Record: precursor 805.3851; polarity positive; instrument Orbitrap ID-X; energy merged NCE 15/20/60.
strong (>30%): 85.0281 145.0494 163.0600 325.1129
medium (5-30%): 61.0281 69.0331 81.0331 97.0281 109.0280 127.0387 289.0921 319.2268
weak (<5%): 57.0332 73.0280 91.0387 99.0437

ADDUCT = [M+H]+
FORMULA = C38H60O18
PRECURSOR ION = C38H61O18+
NAME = Rebaudioside B
SMILES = OC1C(OC2C(O)C(CO)OC(OC34CCC5C(CCC6C(C)(C(=O)O)CCCC56C)(CC3=C)C4)C2OC2OC(CO)C(O)C(O)C2O)OC(CO)C(O)C1O
MAIN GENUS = Stevia
